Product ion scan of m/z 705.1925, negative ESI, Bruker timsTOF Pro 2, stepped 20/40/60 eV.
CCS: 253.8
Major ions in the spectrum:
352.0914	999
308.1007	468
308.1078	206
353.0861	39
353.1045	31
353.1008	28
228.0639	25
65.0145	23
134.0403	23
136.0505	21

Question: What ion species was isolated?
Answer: [2M-H]-
Question: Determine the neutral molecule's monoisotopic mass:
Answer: 353.0987
Question: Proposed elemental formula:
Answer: C16H14F3N3O3
Question: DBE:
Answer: 10
Question: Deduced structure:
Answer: CC(c1cccc(C(F)(F)F)c1)N(C)C(=O)c1cnc(C(=O)O)cn1
